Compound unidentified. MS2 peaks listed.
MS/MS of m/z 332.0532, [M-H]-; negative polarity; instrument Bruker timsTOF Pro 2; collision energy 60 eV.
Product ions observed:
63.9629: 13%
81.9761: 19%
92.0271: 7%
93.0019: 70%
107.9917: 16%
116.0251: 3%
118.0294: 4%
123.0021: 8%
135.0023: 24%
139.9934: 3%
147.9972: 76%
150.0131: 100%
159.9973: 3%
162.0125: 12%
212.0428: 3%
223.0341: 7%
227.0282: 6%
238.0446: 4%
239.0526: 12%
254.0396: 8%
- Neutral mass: 333.0606
- Formula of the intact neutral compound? C15H15N3O2S2
- Which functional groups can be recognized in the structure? aniline nitrogen, benzene ring, thiophene, pyrimidine
- Can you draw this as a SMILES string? CCS(=O)(=O)c1cccc(CNc2ncnc3ccsc23)c1
